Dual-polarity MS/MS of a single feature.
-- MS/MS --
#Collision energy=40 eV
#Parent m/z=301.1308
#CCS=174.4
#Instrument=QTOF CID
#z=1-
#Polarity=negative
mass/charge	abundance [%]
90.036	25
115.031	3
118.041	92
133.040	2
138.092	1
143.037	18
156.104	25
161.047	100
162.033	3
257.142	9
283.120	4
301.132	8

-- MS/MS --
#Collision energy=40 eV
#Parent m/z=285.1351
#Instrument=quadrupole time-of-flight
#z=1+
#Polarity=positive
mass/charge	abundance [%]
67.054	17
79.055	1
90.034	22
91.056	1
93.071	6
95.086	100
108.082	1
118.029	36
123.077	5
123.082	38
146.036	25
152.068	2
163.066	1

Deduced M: 302.1381 from 301.1308 as [M-H]-; 302.1384 from 285.1351 as [M+H-H2O]+.
Q: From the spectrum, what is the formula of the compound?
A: C15H18N4O3
Q: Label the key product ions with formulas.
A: from the [M+H-H2O]+ precursor, 146.036 C7H4N3O+, 123.082 C8H11O+, 95.086 C7H11+, 93.071 C7H9+, 67.054 C5H7+
Q: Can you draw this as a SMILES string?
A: CC1(NC(=O)c2ccc3[nH]nnc3c2)CCCCC1C(=O)O
